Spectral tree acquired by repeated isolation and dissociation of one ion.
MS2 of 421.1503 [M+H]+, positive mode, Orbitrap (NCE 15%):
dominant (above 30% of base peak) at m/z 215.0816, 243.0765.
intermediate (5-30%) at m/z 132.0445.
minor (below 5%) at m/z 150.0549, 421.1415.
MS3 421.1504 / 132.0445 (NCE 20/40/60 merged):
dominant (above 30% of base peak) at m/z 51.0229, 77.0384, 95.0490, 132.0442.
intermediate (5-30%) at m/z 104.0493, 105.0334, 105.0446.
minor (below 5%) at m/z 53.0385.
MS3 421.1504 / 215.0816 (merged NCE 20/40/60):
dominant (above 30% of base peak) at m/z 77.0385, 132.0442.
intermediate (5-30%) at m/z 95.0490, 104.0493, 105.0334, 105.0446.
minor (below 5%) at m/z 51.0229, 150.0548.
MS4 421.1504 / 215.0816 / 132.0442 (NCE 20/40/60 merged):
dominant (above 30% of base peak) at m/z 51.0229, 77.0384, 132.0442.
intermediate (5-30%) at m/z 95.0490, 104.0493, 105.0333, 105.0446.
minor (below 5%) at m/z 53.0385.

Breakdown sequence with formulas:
C22H21N4O5+, minus C10H10N2O3 gives C12H11N2O2+
Which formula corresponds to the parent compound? C22H20N4O5. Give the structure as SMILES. COc1ccc(OC)c(-c2noc(Cn3c(=O)n(C4CC4)c(=O)c4ccccc43)n2)c1.
